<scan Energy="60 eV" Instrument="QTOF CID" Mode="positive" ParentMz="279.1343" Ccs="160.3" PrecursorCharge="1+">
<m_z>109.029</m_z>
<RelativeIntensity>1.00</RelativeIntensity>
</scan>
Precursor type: [M+H]+. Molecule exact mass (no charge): 278.1267. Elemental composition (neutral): C14H18N2O4. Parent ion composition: C14H19N2O4+. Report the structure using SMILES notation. CCCN(C(=O)c1ccc(C)o1)C1CC(=O)N(C)C1=O. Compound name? 5-methyl-N-(1-methyl-2,5-dioxopyrrolidin-3-yl)-N-propylfuran-2-carboxamide.
